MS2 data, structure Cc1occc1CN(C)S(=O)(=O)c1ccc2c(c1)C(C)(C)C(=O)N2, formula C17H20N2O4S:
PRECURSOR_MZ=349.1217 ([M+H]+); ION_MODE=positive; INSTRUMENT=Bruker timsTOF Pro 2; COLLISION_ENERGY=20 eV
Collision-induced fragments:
Large, above 30% of base peak: 224.039 [C10H10NO3S+]	349.124 [C17H21N2O4S+]
Medium, 5-30%: 267.082	226.029
Small, below 5%: 160.078	226.034	86.060 [C4H8NO+]	224.078	176.070	97.065 [C6H9O+]
